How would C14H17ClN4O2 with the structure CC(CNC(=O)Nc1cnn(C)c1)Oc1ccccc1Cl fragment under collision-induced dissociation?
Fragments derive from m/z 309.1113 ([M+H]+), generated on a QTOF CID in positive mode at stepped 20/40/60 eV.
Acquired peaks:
124.0513,100.0 "C5H6N3O+"; 309.1117,83.4 "C14H18ClN4O2+";
181.1092,46.0 "C8H13N4O+"; 186.0687,16.9 "C9H13ClNO+";
96.0561,10.0 "C4H6N3+"; 98.0718,5.5 "C4H8N3+";
81.0451,5.1 "C4H5N2+"; 97.0640,3.7;
97.0402,2.7 "C4H5N2O+"; 82.0529,2.6 "C4H6N2+";
107.0247,2.1 "C5H3N2O+"
Collision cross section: 173.4
